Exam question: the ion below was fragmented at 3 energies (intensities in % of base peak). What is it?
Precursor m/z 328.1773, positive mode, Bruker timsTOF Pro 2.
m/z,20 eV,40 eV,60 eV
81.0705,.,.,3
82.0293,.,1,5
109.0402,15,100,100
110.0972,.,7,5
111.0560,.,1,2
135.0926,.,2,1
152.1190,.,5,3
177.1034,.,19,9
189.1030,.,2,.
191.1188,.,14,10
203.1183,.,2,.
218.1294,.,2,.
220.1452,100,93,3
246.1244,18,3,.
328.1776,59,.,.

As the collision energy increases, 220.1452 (C12H18N3O+) gives way to 109.0402 (C5H5N2O+) as the dominant ion.
1. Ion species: [M+H]+
2. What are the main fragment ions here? 246.1244 C13H16N3O2+, 220.1452 C12H18N3O+, 191.1188 C11H15N2O+, 177.1034 C10H13N2O+, 109.0402 C5H5N2O+
3. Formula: C17H21N5O2
4. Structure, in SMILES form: Cc1[nH]ncc1C(=O)N1CC2CCCC2(c2nnc(C3CC3)o2)C1
